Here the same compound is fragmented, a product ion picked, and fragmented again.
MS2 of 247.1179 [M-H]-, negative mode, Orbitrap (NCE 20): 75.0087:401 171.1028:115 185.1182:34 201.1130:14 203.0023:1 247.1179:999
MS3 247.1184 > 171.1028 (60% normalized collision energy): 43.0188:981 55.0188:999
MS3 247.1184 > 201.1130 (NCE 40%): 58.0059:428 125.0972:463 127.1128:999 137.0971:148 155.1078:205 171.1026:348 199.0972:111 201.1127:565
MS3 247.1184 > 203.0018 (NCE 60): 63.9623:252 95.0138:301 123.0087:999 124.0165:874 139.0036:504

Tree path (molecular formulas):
C11H19O6- -(C2H4O3)-> C9H15O3-
C11H19O6- -(CH2O2)-> C10H17O4-
Provide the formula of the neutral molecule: C11H20O6. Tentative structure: C(CCCCCC(O)C(O)C(=O)O)CC(=O)O. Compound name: 2,3-Dihydroxyundecanedioic acid.
